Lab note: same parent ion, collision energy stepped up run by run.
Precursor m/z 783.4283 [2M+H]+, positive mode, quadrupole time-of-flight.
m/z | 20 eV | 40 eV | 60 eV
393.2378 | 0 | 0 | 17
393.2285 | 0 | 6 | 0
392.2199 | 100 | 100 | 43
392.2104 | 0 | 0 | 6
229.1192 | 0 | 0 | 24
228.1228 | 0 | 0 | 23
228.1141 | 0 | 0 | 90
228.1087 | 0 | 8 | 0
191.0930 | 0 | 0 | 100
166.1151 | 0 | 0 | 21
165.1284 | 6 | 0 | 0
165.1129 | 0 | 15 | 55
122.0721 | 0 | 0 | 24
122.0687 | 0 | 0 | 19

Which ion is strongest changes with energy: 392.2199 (C21H26N7O+) at the low end, 191.0930 (C9H11N4O+) at the high end.
formula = C21H25N7O
smiles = n1ccncc1N1CCN(C(=O)Nc2cnn(-c3cccc(C)c3)c2CC)CC1
